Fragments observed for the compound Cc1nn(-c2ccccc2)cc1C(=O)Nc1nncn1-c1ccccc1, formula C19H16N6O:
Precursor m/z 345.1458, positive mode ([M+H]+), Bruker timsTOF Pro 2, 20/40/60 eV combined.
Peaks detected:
185.0714 [100] C11H9N2O+
345.1461 [20] C19H17N6O+
116.0498 [8]
113.0963 [6]
77.0390 [3] C6H5+
89.0388 [3]
128.0622 [3]
83.0859 [3]
142.0531 [3] C9H6N2+
130.0655 [2]
104.0501 [2]
